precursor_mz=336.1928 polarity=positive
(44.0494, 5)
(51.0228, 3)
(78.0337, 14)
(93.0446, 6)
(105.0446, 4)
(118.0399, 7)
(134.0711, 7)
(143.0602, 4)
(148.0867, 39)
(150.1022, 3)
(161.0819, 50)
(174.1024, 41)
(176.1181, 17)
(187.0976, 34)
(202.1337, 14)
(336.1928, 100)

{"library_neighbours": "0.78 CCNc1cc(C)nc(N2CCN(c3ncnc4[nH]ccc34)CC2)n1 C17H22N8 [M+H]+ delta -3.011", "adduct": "[M+H]+", "candidate_formulas": "C10H22F5N7 (-0.5 ppm), C18H21N7 (-1.0 ppm), C10H25N9O2S (+1.0 ppm), C17H25N3O4 (+3.0 ppm); 12 CHNOPSFCl formulas within 5 ppm", "formula": "C18H21N7", "fragments": "174.1024 C10H12N3+; 161.0819 C8H9N4+; 148.0867 C8H10N3+", "smiles": "c1nc(C2CCC2)cc(N2CCN(c3ncnc4cc[nH]c34)CC2)n1", "instrument": "Orbitrap ID-X, MSn scans merged into one pseudo-MS2", "collision_energy": "stepped or merged NCE 15/20/40/45/60"}
